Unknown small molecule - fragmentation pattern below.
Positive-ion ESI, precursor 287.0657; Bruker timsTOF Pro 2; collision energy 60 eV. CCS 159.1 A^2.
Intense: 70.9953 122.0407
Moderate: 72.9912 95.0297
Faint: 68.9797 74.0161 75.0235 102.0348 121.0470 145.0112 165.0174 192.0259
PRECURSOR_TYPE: [M+H]+. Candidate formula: C15H11FN2OS. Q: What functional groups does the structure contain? benzene ring, pyridine, thiazole, aryl fluoride. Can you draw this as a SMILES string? n1c(COc2ccccn2)csc1-c1ccc(F)cc1.
